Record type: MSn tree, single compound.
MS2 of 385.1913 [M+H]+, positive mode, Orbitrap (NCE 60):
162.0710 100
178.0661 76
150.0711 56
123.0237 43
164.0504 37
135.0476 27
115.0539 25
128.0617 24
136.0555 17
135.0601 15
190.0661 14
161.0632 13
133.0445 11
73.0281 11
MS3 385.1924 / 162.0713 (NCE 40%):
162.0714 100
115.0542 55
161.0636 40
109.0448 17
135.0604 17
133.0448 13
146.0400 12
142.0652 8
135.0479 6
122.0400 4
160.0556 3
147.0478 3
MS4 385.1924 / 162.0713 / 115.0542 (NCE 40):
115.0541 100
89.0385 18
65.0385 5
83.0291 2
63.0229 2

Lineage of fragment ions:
C22H26FN2O3+, minus C12H17NO3 gives C10H9FN+, minus CH2FN gives C9H7+
Based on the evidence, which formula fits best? C22H25FN2O3. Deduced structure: O=C(NCC1(C(O)c2ccccc2)CC1)c1cc(F)ccc1N1CCOCC1.
